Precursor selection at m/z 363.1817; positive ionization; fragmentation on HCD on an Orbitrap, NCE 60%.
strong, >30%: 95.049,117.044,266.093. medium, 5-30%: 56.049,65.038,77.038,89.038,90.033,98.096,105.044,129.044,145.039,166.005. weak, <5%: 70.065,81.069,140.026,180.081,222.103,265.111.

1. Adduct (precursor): [M+H]+
2. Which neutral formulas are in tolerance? C21H22N4O2 (+0.4 ppm), C18H26ClF3N2 (+2.1 ppm), C13H26N6O4S (+2.2 ppm), C17H31Cl2F3 (-2.9 ppm); 34 CHNOPSFCl formulas within 5 ppm
3. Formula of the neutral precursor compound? C21H22N4O2
4. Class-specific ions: 77.038 = phenyl
5. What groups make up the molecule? amide; benzene ring; morpholine
6. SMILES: CC1CN(C(=O)c2nc(-c3ccccc3)n(-c3ccccc3)n2)CC(C)O1
